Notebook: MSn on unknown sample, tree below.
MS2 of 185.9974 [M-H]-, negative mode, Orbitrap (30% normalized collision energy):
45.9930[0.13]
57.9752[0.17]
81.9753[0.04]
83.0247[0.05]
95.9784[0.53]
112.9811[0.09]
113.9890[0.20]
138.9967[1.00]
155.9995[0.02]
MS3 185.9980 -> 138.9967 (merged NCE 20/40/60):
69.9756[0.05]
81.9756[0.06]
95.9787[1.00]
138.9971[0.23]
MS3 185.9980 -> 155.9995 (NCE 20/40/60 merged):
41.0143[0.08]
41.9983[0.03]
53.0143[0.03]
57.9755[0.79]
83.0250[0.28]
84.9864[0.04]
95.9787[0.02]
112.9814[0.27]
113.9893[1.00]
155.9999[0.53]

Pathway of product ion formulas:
C5H4N3O3S- -(HNO2)-> C5H3N2OS-
C5H4N3O3S- -(NO)-> C5H4N2O2S-
formula	C5H5N3O3S
smiles	CC(=O)Nc1ncc([N+](=O)[O-])s1
name	Nithiamide
